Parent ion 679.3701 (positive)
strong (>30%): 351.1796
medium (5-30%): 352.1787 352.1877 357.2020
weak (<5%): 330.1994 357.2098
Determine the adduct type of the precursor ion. [2M+Na]+
How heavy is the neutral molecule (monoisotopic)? 328.1899
Formula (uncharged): C18H24N4O2
Instrument: Bruker timsTOF Pro 2
Energy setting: 20 eV
CCS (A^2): 260.4
